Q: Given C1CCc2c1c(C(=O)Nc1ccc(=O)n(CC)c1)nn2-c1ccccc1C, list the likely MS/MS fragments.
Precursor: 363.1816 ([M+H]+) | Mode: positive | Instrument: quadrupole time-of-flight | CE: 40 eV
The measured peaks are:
strong (>30%): 137.0353 [C6H5N2O2+] 165.0667 [C8H9N2O2+] 199.1238 [C13H15N2+] 225.1028 [C14H13N2O+] 363.1832 [C21H23N4O2+]
medium (5-30%): 119.0245 [C6H3N2O+] 144.0820 197.1083 [C13H13N2+]
weak (<5%): 170.0966 171.0935 [C11H11N2+] 172.1129 182.0946 183.0941 [C12H11N2+] 184.1006 [C12H12N2+] 317.1401 [C19H17N4O+] 318.1322 335.1515 [C19H19N4O2+]
